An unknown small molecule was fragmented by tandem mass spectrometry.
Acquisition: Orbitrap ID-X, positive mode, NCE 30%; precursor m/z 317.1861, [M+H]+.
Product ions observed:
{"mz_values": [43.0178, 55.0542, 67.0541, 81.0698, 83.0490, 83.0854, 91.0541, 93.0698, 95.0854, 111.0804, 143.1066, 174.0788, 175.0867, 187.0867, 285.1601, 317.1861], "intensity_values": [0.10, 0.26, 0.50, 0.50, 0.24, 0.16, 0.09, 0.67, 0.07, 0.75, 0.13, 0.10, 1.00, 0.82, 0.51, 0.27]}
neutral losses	CH4O (methanol) to 285.1601
formula	C18H24N2O3
smiles	COCC(Nc1ccc2nc(C3CC3)oc2c1)C1CCOCC1
